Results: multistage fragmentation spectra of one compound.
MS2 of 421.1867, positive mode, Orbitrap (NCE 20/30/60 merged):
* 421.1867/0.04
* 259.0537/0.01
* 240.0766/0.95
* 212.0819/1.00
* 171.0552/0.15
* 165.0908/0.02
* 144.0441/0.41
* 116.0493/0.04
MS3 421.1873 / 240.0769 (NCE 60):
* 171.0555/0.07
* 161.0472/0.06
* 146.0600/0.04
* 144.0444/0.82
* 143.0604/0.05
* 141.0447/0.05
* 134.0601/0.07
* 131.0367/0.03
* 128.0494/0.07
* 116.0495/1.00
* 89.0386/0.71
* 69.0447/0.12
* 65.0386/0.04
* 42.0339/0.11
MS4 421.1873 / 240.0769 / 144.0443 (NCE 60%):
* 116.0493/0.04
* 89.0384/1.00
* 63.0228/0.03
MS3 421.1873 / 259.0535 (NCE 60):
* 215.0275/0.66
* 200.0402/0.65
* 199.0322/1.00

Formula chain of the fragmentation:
C23H25N4O4+, minus C10H15NO2 gives C13H10N3O2+, minus C4H4N2O gives C9H6NO+
{"adduct": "[M+H]+", "formula": "C23H24N4O4", "smiles": "COc1ccc(CCNC(=O)Cn2c(-c3nnc(C)o3)cc3ccccc32)cc1OC"}
